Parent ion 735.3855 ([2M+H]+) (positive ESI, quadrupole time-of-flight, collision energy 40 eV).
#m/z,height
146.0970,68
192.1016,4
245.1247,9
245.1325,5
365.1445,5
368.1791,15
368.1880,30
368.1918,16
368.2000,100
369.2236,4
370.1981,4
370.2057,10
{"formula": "C21H25N3O3", "smiles": "N(C)(CC(=O)Nc1cccc(OC)c1)C(=O)CN1CCc2ccccc2C1"}
